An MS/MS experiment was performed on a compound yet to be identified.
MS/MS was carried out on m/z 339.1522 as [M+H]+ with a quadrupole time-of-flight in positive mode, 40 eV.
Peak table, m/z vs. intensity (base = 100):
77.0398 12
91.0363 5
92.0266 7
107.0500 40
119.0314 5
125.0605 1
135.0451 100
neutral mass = 338.1442
precursor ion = C17H21F2N2O3+
formula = C17H20F2N2O3
smiles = C(=O)(c1cccc(OC)c1)N1CCN(C(=O)C2(C(F)F)CC2)CC1
name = 1-[1-(difluoromethyl)cyclopropanecarbonyl]-4-(3-methoxybenzoyl)piperazine
